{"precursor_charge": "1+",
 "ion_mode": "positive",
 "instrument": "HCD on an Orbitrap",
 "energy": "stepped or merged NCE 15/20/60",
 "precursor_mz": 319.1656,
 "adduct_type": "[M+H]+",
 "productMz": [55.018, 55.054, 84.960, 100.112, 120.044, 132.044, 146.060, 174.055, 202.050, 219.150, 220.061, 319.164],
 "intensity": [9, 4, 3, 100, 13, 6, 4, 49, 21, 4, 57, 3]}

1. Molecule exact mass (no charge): 318.1580
2. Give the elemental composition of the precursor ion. C17H23N2O4+
3. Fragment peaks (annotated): 220.061 C11H10NO4+; 202.050 C11H8NO3+; 174.055 C10H8NO2+; 120.044 C7H6NO+; 100.112 C6H14N+
4. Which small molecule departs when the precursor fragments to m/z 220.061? C6H13N
5. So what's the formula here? C17H22N2O4
6. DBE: 8
7. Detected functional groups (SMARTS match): carboxylic acid, amide, benzene ring
8. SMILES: C1CCCCCN1C(=O)c1ccccc1NC(=O)CCC(=O)O
